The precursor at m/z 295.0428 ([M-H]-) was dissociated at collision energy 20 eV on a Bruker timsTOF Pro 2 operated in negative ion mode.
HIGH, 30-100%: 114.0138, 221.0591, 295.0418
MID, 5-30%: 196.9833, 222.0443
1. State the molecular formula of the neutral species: C12H13ClN4OS
2. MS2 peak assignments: 196.9833 C9H6ClOS-; 114.0138 C3H4N3S-
3. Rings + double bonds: 8
4. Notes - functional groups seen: amide; thioether; benzene ring; aryl chloride
5. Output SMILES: Cc1ccc(Cl)cc1NC(=O)CSc1ncnn1C
